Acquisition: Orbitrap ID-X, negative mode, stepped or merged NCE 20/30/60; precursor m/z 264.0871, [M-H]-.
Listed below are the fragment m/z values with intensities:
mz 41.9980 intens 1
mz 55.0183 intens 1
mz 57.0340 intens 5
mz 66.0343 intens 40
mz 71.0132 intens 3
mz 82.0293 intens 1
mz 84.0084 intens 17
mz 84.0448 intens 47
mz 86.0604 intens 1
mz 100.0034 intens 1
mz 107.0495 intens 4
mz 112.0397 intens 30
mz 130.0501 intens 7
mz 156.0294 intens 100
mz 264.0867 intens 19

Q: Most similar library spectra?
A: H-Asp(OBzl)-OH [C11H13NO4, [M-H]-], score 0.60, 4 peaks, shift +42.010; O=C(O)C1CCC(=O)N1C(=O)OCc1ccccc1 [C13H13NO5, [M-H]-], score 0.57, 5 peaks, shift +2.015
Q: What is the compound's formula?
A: C13H15NO5
Q: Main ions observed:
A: 156.0294 C6H6NO4-; 84.0448 C4H6NO-; 66.0343 C4H4N-
Q: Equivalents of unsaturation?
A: 7
Q: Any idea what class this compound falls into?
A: Organic acids and derivatives > Carboxylic acids and derivatives
Q: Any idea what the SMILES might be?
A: O=C(O)C1CC(O)CN1C(=O)OCc1ccccc1
